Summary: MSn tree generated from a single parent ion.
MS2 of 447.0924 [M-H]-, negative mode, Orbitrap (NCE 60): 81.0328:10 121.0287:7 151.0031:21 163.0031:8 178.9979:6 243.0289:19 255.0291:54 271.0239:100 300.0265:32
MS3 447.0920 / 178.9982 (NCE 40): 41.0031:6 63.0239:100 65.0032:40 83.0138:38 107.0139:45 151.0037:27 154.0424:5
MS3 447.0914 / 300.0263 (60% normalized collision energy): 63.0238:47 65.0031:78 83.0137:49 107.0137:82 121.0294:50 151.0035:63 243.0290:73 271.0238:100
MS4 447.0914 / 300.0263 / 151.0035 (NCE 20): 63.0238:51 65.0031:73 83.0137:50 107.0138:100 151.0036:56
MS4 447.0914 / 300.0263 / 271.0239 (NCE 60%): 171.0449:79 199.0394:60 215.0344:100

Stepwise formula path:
C21H19O11-, minus C6H11O4 gives C15H8O7-, minus CHO gives C14H7O6-
FORMULA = C21H20O11
CLASS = Flavonoid glycosides
SMILES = c1(O)ccc(-c2oc3cc(O)cc(O)c3c(=O)c2OC2OC(C)C(O)C(O)C2O)cc1O
NAME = quercitrin
REPORTED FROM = Hypericum perforatum, Malus pumila, Malus domestica, among others
